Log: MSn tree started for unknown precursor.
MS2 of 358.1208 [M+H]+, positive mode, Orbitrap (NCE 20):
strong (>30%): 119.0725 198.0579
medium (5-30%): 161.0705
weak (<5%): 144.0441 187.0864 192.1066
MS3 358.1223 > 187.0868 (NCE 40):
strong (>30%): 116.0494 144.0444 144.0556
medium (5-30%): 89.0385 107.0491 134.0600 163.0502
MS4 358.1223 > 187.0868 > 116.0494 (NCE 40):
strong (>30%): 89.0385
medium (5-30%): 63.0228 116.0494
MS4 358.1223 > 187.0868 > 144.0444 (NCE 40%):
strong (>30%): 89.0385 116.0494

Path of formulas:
C18H20N3O3S+ -(C7H9NO2S)-> C11H11N2O+ -(C3H5NO)-> C8H6N+
C18H20N3O3S+ -(C7H9NO2S)-> C11H11N2O+ -(C2H5N)-> C9H6NO+
Q: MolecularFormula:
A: C18H19N3O3S
Q: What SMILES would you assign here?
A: CC(NC(=O)c1cccc(CC#N)c1)c1ccccc1NS(C)(=O)=O
